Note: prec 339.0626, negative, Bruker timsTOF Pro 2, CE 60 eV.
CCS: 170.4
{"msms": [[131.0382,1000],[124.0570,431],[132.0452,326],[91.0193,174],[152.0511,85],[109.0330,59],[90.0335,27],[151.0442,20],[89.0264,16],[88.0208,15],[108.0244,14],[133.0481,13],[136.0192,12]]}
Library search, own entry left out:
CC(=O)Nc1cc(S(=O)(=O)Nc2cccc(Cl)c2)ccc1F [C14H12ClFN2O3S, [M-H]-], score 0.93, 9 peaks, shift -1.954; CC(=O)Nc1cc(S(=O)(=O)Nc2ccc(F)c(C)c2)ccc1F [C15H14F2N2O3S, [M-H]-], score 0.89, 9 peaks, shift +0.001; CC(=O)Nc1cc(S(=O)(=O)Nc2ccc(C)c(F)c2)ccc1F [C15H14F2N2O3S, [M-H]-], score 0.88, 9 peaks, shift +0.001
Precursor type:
[M-H]-
Anyone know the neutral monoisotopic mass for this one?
340.0693
Based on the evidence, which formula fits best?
C15H14F2N2O3S
Annotated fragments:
131.0382 C8H5NO-, 124.0570 C7H7FN-
RDBE:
9
Q: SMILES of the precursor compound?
CC(=O)Nc1cc(S(=O)(=O)Nc2cc(F)ccc2C)ccc1F
